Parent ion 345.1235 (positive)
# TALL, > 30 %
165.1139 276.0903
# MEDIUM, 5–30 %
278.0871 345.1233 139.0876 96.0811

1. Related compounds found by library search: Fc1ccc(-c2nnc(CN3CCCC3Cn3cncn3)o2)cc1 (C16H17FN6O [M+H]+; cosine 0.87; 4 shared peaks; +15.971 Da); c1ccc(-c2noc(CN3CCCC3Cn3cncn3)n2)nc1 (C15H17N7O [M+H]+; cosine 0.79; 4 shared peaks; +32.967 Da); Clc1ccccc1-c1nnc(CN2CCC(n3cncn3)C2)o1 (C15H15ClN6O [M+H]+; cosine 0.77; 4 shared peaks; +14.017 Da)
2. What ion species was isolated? [M+H]+
3. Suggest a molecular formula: C16H17ClN6O
4. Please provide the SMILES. Clc1ccccc1-c1nnc(CN2CCCC2Cn2cncn2)o1
5. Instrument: Bruker timsTOF Pro 2
6. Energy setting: 20 eV
7. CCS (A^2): 180.5
